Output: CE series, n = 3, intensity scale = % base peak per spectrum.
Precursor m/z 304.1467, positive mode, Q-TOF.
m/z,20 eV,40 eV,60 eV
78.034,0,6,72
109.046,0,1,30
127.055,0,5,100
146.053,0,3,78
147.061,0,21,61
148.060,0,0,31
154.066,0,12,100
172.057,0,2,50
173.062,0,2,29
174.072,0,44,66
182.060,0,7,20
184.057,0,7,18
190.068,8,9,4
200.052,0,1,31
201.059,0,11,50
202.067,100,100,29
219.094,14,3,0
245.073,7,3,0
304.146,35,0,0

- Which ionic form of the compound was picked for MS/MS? [M+H]+
- Formula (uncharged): C16H18FN3O2
- Resolved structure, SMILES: c1ccc(F)cc1Oc1ncccc1CNC(=O)NC(C)C
